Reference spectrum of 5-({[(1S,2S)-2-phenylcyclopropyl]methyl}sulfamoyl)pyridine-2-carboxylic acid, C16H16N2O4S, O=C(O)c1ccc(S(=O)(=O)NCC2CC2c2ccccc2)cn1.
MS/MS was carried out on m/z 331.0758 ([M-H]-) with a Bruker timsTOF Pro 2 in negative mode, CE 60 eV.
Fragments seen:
mass/charge,relative abundance,Ion
78.0346,999,C5H4N-
93.0454,630,
141.9970,418,C5H4NO2S-
157.0069,166,C5H5N2O2S-
117.0714,144,C9H9-
94.0290,129,C5H4NO-
115.0558,109,C9H7-
64.9696,65,HO2S-
63.9621,50,O2S-
92.0506,43,
96.9987,40,
107.9920,37,C5H2NS-
117.0467,33,
80.9792,27,
144.0817,25,C10H10N-
78.9723,23,HNO2S-
119.0631,21,
91.0289,21,
77.9660,21,NO2S-
142.0655,20,
CCS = 177.6
